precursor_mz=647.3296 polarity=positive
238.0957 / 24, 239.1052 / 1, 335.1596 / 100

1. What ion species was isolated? [2M+Na]+
2. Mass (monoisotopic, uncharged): 312.1699
3. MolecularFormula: C16H20N6O
4. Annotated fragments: 335.1596 C16H20N6NaO+, 238.0957 C12H13N3NaO+
5. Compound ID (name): 2-{3-hydroxy-3-[(4-methyl-4H-1,2,4-triazol-3-yl)methyl]piperidin-1-yl}-4-methylpyridine-3-carbonitrile
6. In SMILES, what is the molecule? Cc1ccnc(N2CCCC(O)(Cc3nncn3C)C2)c1C#N
7. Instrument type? Bruker timsTOF Pro 2
8. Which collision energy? 40 eV
9. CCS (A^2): 247.2
